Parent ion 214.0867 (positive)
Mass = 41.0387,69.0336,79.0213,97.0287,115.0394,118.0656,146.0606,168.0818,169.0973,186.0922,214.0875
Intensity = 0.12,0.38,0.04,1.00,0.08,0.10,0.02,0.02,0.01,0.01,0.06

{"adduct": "[M+H-H2O]+", "neutral_mass": "231.0895", "formula": "C13H13NO3", "precursor_ion": "C13H12NO2+", "groups": "carboxylic acid; amide; benzene ring", "smiles": "O=C(O)C1(C(=O)N2Cc3ccccc3C2)CC1", "instrument": "Orbitrap ID-X", "collision_energy": "NCE 30%"}
